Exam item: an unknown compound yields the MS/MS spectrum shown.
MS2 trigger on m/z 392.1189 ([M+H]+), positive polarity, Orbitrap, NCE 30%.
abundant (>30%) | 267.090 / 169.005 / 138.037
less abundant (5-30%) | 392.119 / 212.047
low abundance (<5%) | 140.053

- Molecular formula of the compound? C19H22ClN3O2S
- Proposed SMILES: C1CC1c1csc(CN2CCN(C(=O)c3cc(Cl)ccc3OC)CC2)n1
